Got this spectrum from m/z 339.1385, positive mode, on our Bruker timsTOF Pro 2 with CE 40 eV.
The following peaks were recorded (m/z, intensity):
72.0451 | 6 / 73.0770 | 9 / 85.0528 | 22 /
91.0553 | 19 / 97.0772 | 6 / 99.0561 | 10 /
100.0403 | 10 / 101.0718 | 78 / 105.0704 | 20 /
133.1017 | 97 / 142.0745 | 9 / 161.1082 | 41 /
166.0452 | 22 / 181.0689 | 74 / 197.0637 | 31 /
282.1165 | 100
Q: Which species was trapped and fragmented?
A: [M+H]+
Q: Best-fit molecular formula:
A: C16H22N2O4S
Q: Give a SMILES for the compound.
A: CC(C)(C)c1ccc(S(=O)(=O)CC(=O)N2CCNC(=O)C2)cc1
